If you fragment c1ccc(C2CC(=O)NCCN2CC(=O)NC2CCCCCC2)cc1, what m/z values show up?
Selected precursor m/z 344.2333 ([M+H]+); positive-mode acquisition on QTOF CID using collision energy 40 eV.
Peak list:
99.0556 70 C4H7N2O+
103.0546 15 C8H7+
127.0506 6 C5H7N2O2+
131.0496 76 C9H7O+
161.1079 5 C10H13N2+
174.0921 100 C11H12NO+
326.2226 8 C20H28N3O+
CCS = 190.8
